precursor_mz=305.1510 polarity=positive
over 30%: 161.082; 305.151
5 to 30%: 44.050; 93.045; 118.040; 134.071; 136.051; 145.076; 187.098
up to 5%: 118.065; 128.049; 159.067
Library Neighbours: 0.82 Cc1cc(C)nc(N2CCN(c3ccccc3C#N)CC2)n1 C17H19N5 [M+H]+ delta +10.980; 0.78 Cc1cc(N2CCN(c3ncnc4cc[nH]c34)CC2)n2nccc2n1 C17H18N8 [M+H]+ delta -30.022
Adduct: [M+H]+
Neutral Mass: 304.1436
Formula: C17H16N6
Rdbe: 13
Smiles: N#Cc1ccccc1N1CCN(c2ncnc3[nH]ccc23)CC1
Instrument: Orbitrap ID-X
Collision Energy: stepped or merged NCE 15/20/45/60
